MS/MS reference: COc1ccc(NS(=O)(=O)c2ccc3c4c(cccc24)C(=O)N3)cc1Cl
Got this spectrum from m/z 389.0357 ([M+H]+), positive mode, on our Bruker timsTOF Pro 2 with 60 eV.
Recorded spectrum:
Peak m/z = 169.0525 142.0054 141.0579 140.0499 114.0469 114.0107 151.0396
abundance = 1.00 0.34 0.14 0.08 0.07 0.07 0.02
CCS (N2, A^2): 185.0
